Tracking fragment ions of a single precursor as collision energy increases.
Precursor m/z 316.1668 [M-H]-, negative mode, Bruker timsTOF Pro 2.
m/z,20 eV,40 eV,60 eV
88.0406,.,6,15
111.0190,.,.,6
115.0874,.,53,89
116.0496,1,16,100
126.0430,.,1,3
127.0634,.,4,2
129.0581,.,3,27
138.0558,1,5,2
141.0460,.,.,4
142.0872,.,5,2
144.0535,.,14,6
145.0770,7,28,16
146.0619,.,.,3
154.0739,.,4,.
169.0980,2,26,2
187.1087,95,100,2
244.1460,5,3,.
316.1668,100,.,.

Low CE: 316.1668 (C17H22N3O3-) most intense. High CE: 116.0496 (C8H6N-) most intense.
1. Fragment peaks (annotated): 187.1087 C8H15N2O3-, 169.0980 C8H13N2O2-, 145.0770 C9H9N2-, 144.0535 C5H8N2O3-, 129.0581 C9H7N-, 116.0496 C8H6N-, 115.0874 C5H11N2O-, 88.0406 C3H6NO2-
2. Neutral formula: C17H23N3O3
3. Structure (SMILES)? COCC(=O)NC(C(=O)NCc1cc2ccccc2[nH]1)C(C)C
